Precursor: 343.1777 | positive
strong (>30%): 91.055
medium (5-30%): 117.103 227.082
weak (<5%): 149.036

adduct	[M+H]+
neutral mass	342.1692
candidate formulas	C18H22N4O3 (+3.6 ppm), C18H30O2S2 (+5.0 ppm), C12H27FN4O4S (-9.6 ppm), C17H27ClF4 (-9.7 ppm); 46 CHNOPSFCl formulas within 10 ppm
formula	C18H22N4O3
fragments	227.082 C13H11N2O2+; 117.103 C5H13N2O+; 91.055 C7H7+
groups	amide, urea, benzene ring, pyridine
smiles	c1ccc(COc2cc(NC(=O)NC(C)C(=O)N(C)C)ccn2)cc1
instrument	Bruker timsTOF Pro 2
collision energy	stepped 20/40/60 eV
